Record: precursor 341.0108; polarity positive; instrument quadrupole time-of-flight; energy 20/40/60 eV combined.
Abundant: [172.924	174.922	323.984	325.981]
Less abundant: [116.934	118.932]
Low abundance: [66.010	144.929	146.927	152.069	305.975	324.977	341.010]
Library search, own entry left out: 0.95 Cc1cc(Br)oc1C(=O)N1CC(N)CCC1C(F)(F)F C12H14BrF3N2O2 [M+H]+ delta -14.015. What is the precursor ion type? [M+H]+. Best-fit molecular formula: C11H12BrF3N2O2. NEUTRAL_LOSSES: H3N (ammonia) to 323.984. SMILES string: NC1CCC(C(F)(F)F)N(C(=O)c2ccc(Br)o2)C1. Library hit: 1-(5-bromofuran-2-carbonyl)-6-(trifluoromethyl)piperidin-3-amine.
